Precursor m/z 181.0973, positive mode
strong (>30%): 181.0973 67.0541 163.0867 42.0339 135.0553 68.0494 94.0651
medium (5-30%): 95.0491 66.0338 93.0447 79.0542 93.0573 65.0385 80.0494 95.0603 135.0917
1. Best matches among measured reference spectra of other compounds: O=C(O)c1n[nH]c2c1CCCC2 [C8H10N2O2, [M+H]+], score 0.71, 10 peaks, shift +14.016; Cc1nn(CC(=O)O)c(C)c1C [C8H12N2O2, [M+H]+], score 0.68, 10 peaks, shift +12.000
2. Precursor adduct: [M+H]+
3. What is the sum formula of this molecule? C9H12N2O2
4. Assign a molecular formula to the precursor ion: C9H13N2O2+
5. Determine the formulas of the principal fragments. 163.0867 C9H11N2O+, 135.0553 C7H7N2O+, 95.0603 C5H7N2+, 93.0573 C6H7N+, 93.0447 C5H5N2+
6. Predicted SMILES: Cn1nc(C(=O)O)c2c1CCCC2
7. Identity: 1-METHYL-4,5,6,7-TETRAHYDRO-1H-INDAZOLE-3-CARBOXYLIC ACID
8. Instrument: Orbitrap ID-X
9. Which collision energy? 60% (normalized)
